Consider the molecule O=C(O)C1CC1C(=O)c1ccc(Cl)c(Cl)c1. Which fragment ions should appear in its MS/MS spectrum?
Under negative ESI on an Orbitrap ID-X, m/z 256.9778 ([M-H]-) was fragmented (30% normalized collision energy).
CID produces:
large [> 30 %]	67.0185 [C4H3O-] / 197.9637 [C9H4Cl2O-] / 212.9871 [C10H7Cl2O-]
medium [5–30 %]	141.0341 [C10H5O-] / 144.9612 [C6H3Cl2-] / 177.0106 [C10H6ClO-] / 210.9714 [C10H5Cl2O-]
small [≤ 5 %]	194.9765 [C10H5Cl2-] / 256.9767 [C11H7Cl2O3-]
